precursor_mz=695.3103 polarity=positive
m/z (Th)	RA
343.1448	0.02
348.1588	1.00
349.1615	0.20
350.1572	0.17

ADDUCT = [2M+H]+
FORMULA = C17H22ClN5O
FRAGMENTS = 348.1588 C17H23ClN5O+
INSTRUMENT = Bruker timsTOF Pro 2
COLLISION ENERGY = 20 eV
CCS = 245.6
